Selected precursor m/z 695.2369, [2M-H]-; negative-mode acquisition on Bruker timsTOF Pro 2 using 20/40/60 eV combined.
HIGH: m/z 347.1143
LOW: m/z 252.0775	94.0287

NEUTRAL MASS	348.1222
FORMULA	C19H16N4O3
FRAGMENTS	347.1143 C19H15N4O3-; 252.0775 C14H10N3O2-; 94.0287 C5H4NO-
SMILES	O=C(NCc1ccccn1)c1cccc(NC(=O)c2ccc(O)nc2)c1
